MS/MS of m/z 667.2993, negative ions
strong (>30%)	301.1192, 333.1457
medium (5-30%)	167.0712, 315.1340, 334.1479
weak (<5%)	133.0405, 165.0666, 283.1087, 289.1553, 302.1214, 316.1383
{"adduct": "[2M-H]-", "formula": "C17H22N2O5", "rdbe": "8", "smiles": "C1CCCC(CC(=O)Nc2ccc(NC(=O)OC)cc2)(C(=O)O)C1", "instrument": "Bruker timsTOF Pro 2", "collision_energy": "40 eV", "ccs": "255.1"}
